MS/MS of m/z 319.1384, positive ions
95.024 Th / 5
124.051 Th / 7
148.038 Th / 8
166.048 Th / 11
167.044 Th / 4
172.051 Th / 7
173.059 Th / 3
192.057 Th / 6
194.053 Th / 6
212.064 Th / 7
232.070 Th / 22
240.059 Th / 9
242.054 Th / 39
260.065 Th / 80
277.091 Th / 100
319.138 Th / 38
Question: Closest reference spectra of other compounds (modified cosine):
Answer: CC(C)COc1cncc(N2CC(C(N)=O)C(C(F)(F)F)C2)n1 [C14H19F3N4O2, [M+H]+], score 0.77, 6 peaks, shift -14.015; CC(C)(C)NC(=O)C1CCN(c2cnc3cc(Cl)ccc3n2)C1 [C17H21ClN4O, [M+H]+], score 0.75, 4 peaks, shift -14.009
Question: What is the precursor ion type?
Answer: [M+H]+
Question: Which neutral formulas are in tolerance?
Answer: C13H17F3N4O2 (+2.4 ppm), C13H20F2N4OS (-4.6 ppm), C14H26Cl2F2O (-5.5 ppm), C8H20F2N6O3S (+8.0 ppm), C16H14N8 (-9.5 ppm); 44 CHNOPSFCl formulas within 10 ppm
Question: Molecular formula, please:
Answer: C13H17F3N4O2
Question: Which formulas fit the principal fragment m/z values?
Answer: 277.091 C10H12F3N4O2+; 260.065 C10H9F3N3O2+; 242.054 C10H7F3N3O+; 232.070 C9H9F3N3O+; 166.048 C6H7F3NO+
Question: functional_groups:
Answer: amide; pyrrolidine; trifluoromethyl
Question: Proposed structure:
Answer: CC(C)Oc1nccnc1N1CC(C(N)=O)C(C(F)(F)F)C1
Question: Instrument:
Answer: Bruker timsTOF Pro 2
Question: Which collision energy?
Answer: stepped 20/40/60 eV
Question: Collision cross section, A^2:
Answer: 165.0
